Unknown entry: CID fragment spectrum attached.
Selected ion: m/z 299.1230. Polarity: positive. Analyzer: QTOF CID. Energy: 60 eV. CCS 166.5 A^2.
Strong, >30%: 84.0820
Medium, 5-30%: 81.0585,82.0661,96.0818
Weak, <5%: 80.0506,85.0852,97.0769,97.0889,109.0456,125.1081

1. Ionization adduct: [M+H]+
2. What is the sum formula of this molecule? C14H19FN2O2S
3. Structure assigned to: 2-(4-fluoro-3-methylbenzenesulfonyl)-octahydropyrrolo[1,2-a]pyrazine
4. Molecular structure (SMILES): Cc1cc(S(=O)(=O)N2CCN3CCCC3C2)ccc1F
